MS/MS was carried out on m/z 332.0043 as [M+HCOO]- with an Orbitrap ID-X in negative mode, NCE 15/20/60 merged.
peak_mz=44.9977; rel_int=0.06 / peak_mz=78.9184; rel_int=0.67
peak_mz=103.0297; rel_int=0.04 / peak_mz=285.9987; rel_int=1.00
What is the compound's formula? C13H10BrN3
MS2 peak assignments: 285.9987 C13H9BrN3-; 103.0297 C6H3N2-; 78.9184 Br-
Peaks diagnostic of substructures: 78.9184 = bromide
What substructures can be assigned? nitrile; benzene ring; pyridine; aryl bromide
Deduced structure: c1(CNc2ccc(C#N)nc2)cccc(Br)c1
Name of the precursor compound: 5-[(3-Bromophenyl)methylamino]pyridine-2-carbonitrile
